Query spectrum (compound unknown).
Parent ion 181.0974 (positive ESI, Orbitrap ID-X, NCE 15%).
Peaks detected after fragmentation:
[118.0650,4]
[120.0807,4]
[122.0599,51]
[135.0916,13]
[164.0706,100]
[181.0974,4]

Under [M+H]+, neutral M equals 181.0974 - 1.0073 = 180.0901 Da.
Accurate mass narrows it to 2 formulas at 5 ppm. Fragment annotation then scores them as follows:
C9H12N2O2 +1.4 ppm, 100%
C6H13FN2O3 -5.0 ppm, 0%
Alternative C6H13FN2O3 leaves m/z 164.0706 unexplained; C9H12N2O2 annotates it as C9H10NO2+.
Going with C9H12N2O2 here - most fragments fit it, +1.4 ppm off, RDBE 5.
Key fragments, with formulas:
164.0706 C9H10NO2+, loss of ammonia (H3N)
135.0916 C8H11N2+, loss of formic acid (or H2O + CO) (CH2O2)
120.0807 C8H10N+, loss of CH3NO2; phenylalanine immonium
118.0650 C8H8N+, loss of CH5NO2
Pieces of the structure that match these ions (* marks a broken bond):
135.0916 *C(N)Cc1ccc(N)cc1
Biosynthetic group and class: Amino acids and Peptides > Small peptides > Aminoacids
Usual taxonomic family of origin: Streptomycetaceae
Identified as 4-Amino-L-Phenylalanine (C9H12N2O2); SMILES: Nc1ccc(CC(N)C(=O)O)cc1
